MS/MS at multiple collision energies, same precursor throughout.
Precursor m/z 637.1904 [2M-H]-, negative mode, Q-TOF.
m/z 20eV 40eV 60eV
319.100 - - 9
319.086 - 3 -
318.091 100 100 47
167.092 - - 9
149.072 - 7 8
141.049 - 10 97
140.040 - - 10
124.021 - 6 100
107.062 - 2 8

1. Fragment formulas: 141.049 C6H9N2S-; 124.021 C6H6NS-
2. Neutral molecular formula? C15H17N3O3S
3. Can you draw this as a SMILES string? N(Cc1ccc(C(=O)O)cc1)C(=O)NCc1csc(CC)n1
